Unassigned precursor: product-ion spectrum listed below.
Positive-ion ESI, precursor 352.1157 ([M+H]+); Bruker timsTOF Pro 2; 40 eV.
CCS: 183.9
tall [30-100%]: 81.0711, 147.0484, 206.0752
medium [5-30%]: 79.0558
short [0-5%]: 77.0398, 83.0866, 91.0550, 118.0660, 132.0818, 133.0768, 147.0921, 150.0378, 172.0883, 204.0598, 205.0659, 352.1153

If [M+H]+ is correct, the neutral compound is 352.1157 - 1.0073 = 351.1084 Da.
Accurate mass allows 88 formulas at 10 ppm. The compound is C16H21N3O2S2 (+2.6 ppm, 8 rings plus double bonds).
So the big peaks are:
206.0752 C10H12N3S+, loss of C6H10O2S
147.0484 C6H11O2S+, loss of C10H11N3S
81.0711 C6H9+, loss of C10H13N3O2S2
79.0558 C6H7+, loss of C10H15N3O2S2
All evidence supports C16H21N3O2S2 with the connectivity Cc1ccc(-c2nnc(SCC3CCS(=O)(=O)CC3)n2C)cc1.
